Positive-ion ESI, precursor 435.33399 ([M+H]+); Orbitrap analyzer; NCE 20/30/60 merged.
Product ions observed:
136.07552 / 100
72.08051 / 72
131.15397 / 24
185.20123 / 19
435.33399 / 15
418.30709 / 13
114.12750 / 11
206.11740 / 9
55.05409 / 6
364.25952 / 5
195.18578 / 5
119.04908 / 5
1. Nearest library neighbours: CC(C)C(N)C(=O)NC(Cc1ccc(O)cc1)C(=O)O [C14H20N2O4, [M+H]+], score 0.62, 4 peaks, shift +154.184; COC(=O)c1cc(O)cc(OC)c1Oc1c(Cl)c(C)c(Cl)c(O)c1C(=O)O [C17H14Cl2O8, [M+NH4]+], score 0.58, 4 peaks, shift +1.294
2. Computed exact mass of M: 434.3257
3. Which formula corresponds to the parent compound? C24H42N4O3
4. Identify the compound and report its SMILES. CCCC(=O)NC(Cc1ccc(O)cc1)C(=O)NCCCCCCCNCCCCN
5. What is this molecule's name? Philanthotoxin-74
